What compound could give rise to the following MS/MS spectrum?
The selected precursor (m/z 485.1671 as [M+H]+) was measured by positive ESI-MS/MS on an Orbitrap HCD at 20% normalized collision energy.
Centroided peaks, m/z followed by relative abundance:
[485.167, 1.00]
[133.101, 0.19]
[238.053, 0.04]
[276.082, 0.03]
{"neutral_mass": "484.1603", "precursor_ion": "C24H29N4O3S2+", "fragments": "238.053 C11H12NO3S+", "formula": "C24H28N4O3S2", "rdbe": "13", "groups": "amide; sulfonamide; benzene ring; piperazine; pyrrolidine; thiazole", "smiles": "Cc1ccc(C)c2sc(N3CCN(C(=O)c4ccc(S(=O)(=O)N5CCCC5)cc4)CC3)nc12"}
